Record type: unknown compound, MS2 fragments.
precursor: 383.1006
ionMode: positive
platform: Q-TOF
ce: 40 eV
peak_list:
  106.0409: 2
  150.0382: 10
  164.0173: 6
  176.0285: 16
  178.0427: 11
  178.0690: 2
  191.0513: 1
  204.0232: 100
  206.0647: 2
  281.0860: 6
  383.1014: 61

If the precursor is [M+H]+, then M = 383.1006 - 1.0073 = 382.0933 Da.
Formula: C19H18N4OS2, +2.9 ppm, RDBE 13 (one of 175 candidates at 10 ppm).
Which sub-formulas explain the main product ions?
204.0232 C9H6N3OS+, loss of C10H13NS
178.0427 C8H8N3S+, loss of C11H11NOS
176.0285 C8H6N3S+, loss of C11H13NOS
164.0173 C8H6NOS+, loss of C11H13N3S
150.0382 C8H8NS+, loss of C11H11N3OS
Explained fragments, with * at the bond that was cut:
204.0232 *C(=O)c1sc(-c2ncccn2)nc1C
178.0427 *c1sc(-c2ncccn2)nc1C
176.0285 *c1sc(-c2ncccn2)nc1C
Output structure Cc1ccc2c(c1)SCCCN2C(=O)c1sc(-c2ncccn2)nc1C, formula C19H18N4OS2.
